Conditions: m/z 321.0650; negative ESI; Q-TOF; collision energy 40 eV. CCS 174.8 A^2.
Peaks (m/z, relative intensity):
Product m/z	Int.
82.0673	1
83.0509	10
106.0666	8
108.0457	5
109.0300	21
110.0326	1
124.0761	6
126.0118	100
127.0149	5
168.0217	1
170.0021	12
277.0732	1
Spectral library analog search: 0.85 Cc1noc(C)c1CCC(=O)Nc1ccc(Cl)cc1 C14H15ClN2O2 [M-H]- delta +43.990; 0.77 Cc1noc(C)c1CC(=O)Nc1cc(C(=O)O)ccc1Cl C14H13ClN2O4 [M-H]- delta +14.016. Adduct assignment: [M-H]-. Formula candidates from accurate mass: C14H15FN4S2 (+0.2 ppm), C10H12F2N4O6 (-0.7 ppm), C15H15ClN2O4 (+0.8 ppm), C10H11N8O3P (+9.6 ppm); 87 CHNOPSFCl formulas within 10 ppm. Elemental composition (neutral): C15H15ClN2O4. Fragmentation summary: 170.0021 C7H5ClNO2-; 126.0118 C6H5ClN-; 124.0761 C7H10NO-; 108.0457 C6H6NO-; 106.0666 C7H8N-. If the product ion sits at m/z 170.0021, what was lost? C8H9NO2. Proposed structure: Cc1noc(C)c1CCC(=O)Nc1cc(Cl)ccc1C(=O)O.
